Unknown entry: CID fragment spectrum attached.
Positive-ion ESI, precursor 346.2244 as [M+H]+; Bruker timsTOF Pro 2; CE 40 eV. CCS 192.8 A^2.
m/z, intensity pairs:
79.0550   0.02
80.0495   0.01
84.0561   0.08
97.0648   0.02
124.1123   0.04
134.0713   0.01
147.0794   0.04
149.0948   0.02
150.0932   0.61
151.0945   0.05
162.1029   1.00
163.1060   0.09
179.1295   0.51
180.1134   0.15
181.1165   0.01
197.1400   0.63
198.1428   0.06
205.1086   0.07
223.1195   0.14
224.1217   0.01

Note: [M+H]+ assumed; M = 346.2244 - 1.0073 = 345.2171 Da.
Mass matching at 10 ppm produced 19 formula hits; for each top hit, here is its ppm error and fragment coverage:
C18H27N5O2 +1.9 ppm, 97%
C16H26F3N5 +9.0 ppm, 76%
C18H32FNO2S +9.7 ppm, 90%
Discriminating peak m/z 223.1195: C18H27N5O2 explains as C10H15N4O2+; C18H32FNO2S has no candidate.
Fragments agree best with C18H27N5O2, which has 8 rings plus double bonds and a +1.9 ppm error.
How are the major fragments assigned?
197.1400 C9H17N4O+, loss of C9H11NO
180.1134 C9H14N3O+, loss of C9H14N2O
179.1295 C9H15N4+, loss of C9H13NO2
162.1029 C9H12N3+, loss of C9H16N2O2
150.0932 C9H12NO+, loss of C9H16N4O
Rough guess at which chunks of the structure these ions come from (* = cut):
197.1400 *NCC1CC(c2nncn2C)CC1O
180.1134 *CC1CC(c2nncn2C)CC1O
179.1295 *NCC1CC(c2nncn2C)CC1*
162.1029 *CC1CC(c2nncn2C)CC1*
The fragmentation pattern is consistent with CC(C)Cc1c[nH]c(C(=O)NCC2CC(c3nncn3C)CC2O)c1, formula C18H27N5O2.
